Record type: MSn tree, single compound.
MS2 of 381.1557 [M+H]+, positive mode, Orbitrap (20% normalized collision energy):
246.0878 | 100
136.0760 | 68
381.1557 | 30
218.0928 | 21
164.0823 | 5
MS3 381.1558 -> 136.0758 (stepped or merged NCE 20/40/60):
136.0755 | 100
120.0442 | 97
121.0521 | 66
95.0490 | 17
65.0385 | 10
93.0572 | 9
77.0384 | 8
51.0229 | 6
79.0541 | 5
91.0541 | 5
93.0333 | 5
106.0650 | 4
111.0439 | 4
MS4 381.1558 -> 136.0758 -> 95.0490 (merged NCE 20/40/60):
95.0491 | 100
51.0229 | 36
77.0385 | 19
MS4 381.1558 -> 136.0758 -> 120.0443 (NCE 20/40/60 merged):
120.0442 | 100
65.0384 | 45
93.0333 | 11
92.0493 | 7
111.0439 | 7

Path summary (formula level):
C20H21N4O4+ -(C12H11N3O3)-> C8H10NO+ -(C2H3N)-> C6H7O+
C20H21N4O4+ -(C12H11N3O3)-> C8H10NO+ -(CH4)-> C7H6NO+
{"formula": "C20H20N4O4", "smiles": "N1(c2ccccc2OC)CC(C(=O)N2CCC(=O)Nc3ccncc32)CC1=O", "name": "1-(2-methoxyphenyl)-4-{2-oxo-1H,2H,3H,4H,5H-pyrido[3,4-b][1,4]diazepine-5-carbonyl}pyrrolidin-2-one"}
